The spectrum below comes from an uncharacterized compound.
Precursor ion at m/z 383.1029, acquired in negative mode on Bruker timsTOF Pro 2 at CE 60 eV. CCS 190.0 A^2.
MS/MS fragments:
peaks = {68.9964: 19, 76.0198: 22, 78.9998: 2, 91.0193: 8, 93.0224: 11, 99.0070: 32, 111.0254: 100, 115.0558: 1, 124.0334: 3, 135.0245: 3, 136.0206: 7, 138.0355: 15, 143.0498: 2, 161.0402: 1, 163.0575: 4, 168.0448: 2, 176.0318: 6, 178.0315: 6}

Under [M-H]-, neutral M equals 383.1029 + 1.0073 = 384.1102 Da.
Accurate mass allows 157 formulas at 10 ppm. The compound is C18H16F4N2O3 (+1.2 ppm, 10 rings plus double bonds).
Interpretation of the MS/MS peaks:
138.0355 C7H5FNO-, loss of C11H10F3NO2
111.0254 C6H4FO-, loss of C12H11F3N2O2
99.0070 C2H2F3O-, loss of C16H13FN2O2
76.0198 C5H2N-, loss of C13H13F4NO3
68.9964 CF3-, loss of C17H15FN2O3
Solution: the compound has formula C18H16F4N2O3 and SMILES O=C(NC1CCCOc2ccc(F)cc21)c1ccc(OCC(F)(F)F)nc1.
